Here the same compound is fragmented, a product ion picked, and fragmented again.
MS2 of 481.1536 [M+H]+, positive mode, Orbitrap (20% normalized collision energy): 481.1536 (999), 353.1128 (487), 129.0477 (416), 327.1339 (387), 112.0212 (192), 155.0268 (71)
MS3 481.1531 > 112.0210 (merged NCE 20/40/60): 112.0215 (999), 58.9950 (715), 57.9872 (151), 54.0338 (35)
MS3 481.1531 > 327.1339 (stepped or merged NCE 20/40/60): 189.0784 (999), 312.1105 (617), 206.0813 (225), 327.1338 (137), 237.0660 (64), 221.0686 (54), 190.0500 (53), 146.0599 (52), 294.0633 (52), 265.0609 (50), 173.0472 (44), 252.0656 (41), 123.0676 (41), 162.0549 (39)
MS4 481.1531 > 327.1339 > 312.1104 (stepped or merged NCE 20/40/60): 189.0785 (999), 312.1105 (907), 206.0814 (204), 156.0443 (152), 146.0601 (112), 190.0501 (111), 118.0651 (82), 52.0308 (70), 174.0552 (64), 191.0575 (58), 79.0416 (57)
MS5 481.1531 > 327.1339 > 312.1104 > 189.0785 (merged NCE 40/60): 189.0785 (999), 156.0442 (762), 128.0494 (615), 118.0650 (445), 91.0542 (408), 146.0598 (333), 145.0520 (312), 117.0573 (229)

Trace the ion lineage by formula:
C24H25N4O5S+ -(C19H19N3O5)-> C5H6NS+
C24H25N4O5S+ -(C6H6N2OS)-> C18H19N2O4+ -(CH3)-> C17H16N2O4+ -(C6H5NO2)-> C11H11NO2+
FORMULA	C24H24N4O5S
SMILES	COc1cc(Oc2ccnc3cc(OC)c(OC)cc23)ccc1NC(=O)NC(C)c1nccs1
